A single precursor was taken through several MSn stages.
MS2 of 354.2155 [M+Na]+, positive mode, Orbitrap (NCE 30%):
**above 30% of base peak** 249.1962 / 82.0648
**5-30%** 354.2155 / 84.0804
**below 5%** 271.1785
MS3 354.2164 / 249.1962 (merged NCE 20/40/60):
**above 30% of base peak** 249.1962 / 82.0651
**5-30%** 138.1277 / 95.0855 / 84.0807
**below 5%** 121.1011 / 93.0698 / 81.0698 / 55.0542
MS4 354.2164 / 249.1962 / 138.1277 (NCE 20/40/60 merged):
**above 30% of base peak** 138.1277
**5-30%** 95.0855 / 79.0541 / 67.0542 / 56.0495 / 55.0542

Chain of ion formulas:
C19H29N3NaO2+, minus C4H4NNaO gives C15H25N2O+, minus C6H9NO gives C9H16N+
Q: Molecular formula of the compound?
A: C19H29N3O2
Q: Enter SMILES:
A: Cc1cc(C2CCCN2CC(=O)N2CCCC3CCCCC32)no1
